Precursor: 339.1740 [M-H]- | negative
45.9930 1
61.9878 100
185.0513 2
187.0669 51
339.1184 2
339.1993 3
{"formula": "C18H21FN6", "precursor_ion": "C18H20FN6-", "fragments": "187.0669 C11H8FN2-", "smiles": "CCn1nc(C)c(CN2CCc3[nH]cnc3C2c2ccc(F)cc2)n1", "instrument": "Orbitrap ID-X", "collision_energy": "30% (normalized)"}
